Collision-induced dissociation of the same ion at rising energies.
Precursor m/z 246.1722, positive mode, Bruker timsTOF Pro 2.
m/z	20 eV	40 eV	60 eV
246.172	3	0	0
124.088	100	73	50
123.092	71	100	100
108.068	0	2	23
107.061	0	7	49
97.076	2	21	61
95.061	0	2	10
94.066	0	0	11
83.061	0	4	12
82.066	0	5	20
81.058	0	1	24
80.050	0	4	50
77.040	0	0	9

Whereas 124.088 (C6H10N3+) is the most intense fragment under gentle conditions, 123.092 (C7H11N2+) prevails under harsh ones.
Question: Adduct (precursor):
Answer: [M+H]+
Question: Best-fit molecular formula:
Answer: C13H19N5
Question: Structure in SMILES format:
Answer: Cc1cnc(C)c(NC(C)c2cnn(C)c2C)n1
